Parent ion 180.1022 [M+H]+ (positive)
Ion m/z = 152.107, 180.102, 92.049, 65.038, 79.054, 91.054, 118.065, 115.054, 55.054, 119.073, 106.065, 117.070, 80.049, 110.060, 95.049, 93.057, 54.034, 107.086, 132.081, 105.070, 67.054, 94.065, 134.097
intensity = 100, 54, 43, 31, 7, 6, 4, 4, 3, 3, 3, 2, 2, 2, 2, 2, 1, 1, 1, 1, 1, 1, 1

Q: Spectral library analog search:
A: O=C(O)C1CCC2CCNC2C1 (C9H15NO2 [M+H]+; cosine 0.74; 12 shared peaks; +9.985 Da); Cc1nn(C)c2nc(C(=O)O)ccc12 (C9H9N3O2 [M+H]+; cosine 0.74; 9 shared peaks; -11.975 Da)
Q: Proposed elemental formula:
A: C10H13NO2
Q: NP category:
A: Alkaloids > Nicotinic acid alkaloids
Q: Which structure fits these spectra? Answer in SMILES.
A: CCCCc1ccc(C(=O)O)nc1
Q: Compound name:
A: fusaric acid
Q: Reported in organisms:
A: Fusarium oxysporum, Fusarium fujikuroi, Gibberella nygamai, among others
Q: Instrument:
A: Orbitrap ID-X
Q: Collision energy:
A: NCE 20/30/60 merged
